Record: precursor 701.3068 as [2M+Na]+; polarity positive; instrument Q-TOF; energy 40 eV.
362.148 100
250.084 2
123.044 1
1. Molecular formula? C19H21N3O3
2. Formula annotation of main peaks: 362.148 C19H21N3NaO3+
3. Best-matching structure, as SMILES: CCCc1nc(C(NC(=O)c2cc(C)oc2C)c2ccccc2)no1
